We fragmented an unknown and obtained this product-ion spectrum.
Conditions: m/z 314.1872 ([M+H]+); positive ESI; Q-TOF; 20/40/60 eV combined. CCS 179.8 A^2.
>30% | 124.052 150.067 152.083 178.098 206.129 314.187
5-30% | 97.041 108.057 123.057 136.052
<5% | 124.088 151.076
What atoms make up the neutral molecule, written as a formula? C18H23N3O2. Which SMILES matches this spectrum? CCOc1nccnc1N1CCC(Oc2ccc(C)cc2)CC1.
